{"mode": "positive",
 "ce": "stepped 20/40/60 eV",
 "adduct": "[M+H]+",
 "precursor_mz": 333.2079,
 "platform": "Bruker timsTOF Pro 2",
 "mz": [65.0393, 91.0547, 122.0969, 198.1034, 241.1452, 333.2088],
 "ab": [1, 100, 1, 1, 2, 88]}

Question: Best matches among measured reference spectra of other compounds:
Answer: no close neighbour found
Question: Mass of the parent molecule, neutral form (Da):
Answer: 332.2001
Question: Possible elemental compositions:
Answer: C21H24N4 (+1.6 ppm), C16H30FN2O2P (-6.8 ppm), C17H30ClFN2O (-7.4 ppm); 26 CHNOPSFCl formulas within 10 ppm
Question: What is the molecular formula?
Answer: C21H24N4
Question: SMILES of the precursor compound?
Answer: N#Cc1ccc(N2CCC3(CCN(Cc4ccccc4)CC3)C2)nc1
